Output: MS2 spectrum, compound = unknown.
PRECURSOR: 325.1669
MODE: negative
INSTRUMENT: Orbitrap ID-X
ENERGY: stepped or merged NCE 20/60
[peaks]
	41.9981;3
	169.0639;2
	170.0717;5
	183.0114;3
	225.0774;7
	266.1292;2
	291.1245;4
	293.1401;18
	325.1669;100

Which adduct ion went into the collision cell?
[M-H]-
Elemental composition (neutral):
C18H22N4O2
Groups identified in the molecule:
amide; methoxy; aniline nitrogen; benzene ring; piperidine
Annotated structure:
COC1(C)CCN(C(=O)c2cccc(Nc3cnccn3)c2)CC1
